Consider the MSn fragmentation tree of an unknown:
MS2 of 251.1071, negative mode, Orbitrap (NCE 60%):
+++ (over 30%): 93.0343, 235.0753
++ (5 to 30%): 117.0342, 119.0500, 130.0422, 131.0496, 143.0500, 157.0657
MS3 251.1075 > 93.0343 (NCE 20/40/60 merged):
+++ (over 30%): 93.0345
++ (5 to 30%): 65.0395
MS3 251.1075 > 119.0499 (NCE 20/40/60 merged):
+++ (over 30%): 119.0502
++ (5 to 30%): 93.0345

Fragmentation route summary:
C17H15O2- -(C11H10O)-> C6H5O-
C17H15O2- -(C9H8O)-> C8H7O-
Adduct	[M-H]-
Formula	C17H16O2
Class	Lignans, neolignans and related compounds
Smiles	C=CC(C=Cc1ccc(O)cc1)c1ccc(O)cc1
Name	(-)-nyasol
